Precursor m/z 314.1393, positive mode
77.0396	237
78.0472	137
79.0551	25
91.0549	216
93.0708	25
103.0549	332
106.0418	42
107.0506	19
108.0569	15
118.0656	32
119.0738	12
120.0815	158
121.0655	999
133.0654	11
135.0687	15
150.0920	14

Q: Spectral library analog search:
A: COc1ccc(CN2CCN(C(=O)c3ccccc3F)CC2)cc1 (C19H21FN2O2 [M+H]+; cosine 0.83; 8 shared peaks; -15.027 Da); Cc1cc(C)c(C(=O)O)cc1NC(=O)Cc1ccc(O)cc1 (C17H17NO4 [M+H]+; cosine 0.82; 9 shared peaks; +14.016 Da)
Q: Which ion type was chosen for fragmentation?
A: [M+H]+
Q: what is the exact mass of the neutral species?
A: 313.1314
Q: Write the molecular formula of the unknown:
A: C18H19NO4
Q: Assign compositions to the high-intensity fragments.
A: 121.0655 C8H9O+; 120.0815 C8H10N+; 118.0656 C8H8N+; 106.0418 C7H6O+; 103.0549 C8H7+; 91.0549 C7H7+; 78.0472 C6H6+; 77.0396 C6H5+
Q: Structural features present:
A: carboxylic acid, amide, methoxy, benzene ring
Q: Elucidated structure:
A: COc1ccc(CC(=O)NCC(C(=O)O)c2ccccc2)cc1
Q: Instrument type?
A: Bruker timsTOF Pro 2
Q: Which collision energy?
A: 60 eV
Q: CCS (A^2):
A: 255.2
